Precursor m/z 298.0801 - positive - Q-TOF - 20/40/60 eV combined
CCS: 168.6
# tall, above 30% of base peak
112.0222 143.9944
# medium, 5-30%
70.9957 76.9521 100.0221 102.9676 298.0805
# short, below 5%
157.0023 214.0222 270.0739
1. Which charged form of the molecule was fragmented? [M+H]+
2. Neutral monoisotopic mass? 297.0718
3. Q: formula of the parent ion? C11H16N5OS2+
4. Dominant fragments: 143.9944 C5H6NS2+, 112.0222 C5H6NS+, 100.0221 C4H6NS+
5. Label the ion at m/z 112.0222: C5H6NS+
6. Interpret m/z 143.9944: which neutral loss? C6H10N4O
7. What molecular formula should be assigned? C11H15N5OS2
8. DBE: 7
9. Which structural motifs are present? thioether, thiazole
10. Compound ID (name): 5-{[(2-methyl-1,3-thiazol-4-yl)methyl]sulfanyl}-1-(oxan-4-yl)-1H-1,2,3,4-tetrazole
11. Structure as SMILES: n1c(CSc2nnnn2C2CCOCC2)csc1C
